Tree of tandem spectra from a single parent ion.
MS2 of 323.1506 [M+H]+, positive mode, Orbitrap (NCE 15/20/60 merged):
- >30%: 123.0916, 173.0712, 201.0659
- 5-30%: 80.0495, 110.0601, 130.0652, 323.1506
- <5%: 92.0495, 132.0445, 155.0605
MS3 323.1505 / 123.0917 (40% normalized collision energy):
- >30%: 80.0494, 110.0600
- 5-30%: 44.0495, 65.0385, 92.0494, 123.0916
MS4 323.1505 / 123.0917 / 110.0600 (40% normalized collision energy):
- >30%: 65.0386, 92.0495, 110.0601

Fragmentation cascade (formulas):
C18H19N4O2+, minus C11H8N2O2 gives C7H11N2+
1. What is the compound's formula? C18H18N4O2
2. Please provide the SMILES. CN(Cc1ccccn1)C(=O)CCc1nc2ccccc2c(=O)[nH]1
